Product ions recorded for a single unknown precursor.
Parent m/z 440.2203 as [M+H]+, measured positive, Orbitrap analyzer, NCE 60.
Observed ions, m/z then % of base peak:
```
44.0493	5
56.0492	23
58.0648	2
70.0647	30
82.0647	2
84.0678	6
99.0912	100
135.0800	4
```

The [M+H]+ assignment implies a neutral mass of 440.2203 - 1.0073 = 439.2130 Da.
Neutral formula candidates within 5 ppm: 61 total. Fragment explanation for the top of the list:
C22H26FN7O2 -0.4 ppm, 100%
C13H29N9O8 -2.0 ppm, 100%
C25H25N7O +2.2 ppm, 100%
Fragments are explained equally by C22H26FN7O2 and C13H29N9O8; identified formula C22H26FN7O2 (-0.4 ppm, RDBE 13).
Interpretation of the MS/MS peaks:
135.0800 C9H11O+, loss of C13H16FN7O
99.0912 C5H11N2+, loss of C17H16FN5O2
84.0678 C4H8N2+, loss of C18H19FN5O2
70.0647 C4H8N+, loss of C18H19FN6O2
56.0492 C3H6N+, loss of C19H21FN6O2
44.0493 C2H6N+, loss of C20H21FN6O2
Fragment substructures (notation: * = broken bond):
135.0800 *CCc1ccc(OC)cc1
99.0912 *CN1CCN(*)CC1
84.0678 *N1CCN(*)CC1
These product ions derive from n1nnc(CN2CCN(C(=O)NCCc3ccc(OC)cc3)CC2)n1-c1cccc(F)c1, molecular formula C22H26FN7O2.
